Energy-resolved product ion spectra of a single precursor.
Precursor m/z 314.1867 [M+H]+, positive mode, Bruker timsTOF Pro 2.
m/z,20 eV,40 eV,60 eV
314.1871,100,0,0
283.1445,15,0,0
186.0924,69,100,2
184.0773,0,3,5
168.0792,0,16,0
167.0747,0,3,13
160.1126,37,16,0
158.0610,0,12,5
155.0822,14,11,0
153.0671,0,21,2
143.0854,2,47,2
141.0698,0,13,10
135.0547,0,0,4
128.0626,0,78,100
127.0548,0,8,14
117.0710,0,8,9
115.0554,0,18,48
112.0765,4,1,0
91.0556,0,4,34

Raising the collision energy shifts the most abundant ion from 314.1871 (C18H24N3O2+) to 128.0626 (C10H8+).
Major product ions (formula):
283.1445 C17H19N2O2+; 186.0924 C12H12NO+; 167.0747 C12H9N+; 160.1126 C11H14N+; 158.0610 C10H8NO+; 155.0822 C7H11N2O2+; 153.0671 C7H9N2O2+; 143.0854 C11H11+
Composition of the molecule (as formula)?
C18H23N3O2
Can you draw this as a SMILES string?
CN1CC(NC(=O)N2CCC=C(c3ccccc3)C2)CCC1=O
